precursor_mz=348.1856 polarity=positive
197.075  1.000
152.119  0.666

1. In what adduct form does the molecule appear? [M+H]+
2. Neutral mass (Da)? 347.1780
3. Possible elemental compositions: C17H31ClNO2P (+0.7 ppm), C17H25N5OS (+1.0 ppm), C12H25F4N5S (+4.7 ppm), C12H23ClFN9 (+9.9 ppm); 36 CHNOPSFCl formulas within 10 ppm
4. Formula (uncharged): C17H25N5OS
5. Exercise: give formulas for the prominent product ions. 197.075 C9H13N2OS+; 152.119 C8H14N3+
6. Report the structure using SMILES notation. N1(C(=O)Nc2sc(C)nc2CC(C)C)CCC(c2c[nH]cn2)CC1
7. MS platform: Bruker timsTOF Pro 2
8. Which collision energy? 20 eV
9. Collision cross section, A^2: 190.3
